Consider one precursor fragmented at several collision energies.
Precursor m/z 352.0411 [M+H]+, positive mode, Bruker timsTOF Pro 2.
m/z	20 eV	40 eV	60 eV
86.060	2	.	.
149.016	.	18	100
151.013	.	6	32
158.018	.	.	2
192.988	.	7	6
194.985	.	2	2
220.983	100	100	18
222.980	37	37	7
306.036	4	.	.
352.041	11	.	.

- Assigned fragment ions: 220.983 C11H6ClOS+
- From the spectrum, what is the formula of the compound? C16H14ClNO4S
- SMILES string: C1C(C(=O)O)OCCN1C(=O)c1ccc(-c2ccc(Cl)cc2)s1
- What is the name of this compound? 4-[5-(4-chlorophenyl)thiophene-2-carbonyl]morpholine-2-carboxylic acid
